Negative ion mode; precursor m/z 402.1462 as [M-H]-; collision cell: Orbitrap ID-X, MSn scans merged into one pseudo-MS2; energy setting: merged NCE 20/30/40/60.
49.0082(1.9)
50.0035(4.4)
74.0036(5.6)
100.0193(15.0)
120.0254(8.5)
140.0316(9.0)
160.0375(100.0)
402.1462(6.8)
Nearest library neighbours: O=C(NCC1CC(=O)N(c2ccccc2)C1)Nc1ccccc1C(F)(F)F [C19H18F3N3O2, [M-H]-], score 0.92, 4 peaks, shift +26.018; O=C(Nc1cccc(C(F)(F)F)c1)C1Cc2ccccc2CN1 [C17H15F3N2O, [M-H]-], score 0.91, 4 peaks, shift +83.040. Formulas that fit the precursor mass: C15H23ClFN7O3 (0.0 ppm), C16H35ClNO2PS2 (-0.1 ppm), C18H24F3N3O2S (-1.6 ppm), C14H30ClN3O6S (-2.3 ppm); 63 CHNOPSFCl formulas within 5 ppm. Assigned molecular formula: C18H24F3N3O2S. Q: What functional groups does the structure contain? tertiary amine, urea, thioether, benzene ring, morpholine, trifluoromethyl. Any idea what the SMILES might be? O=C(NCC1(N2CCOCC2)CCSCC1)Nc1ccccc1C(F)(F)F.
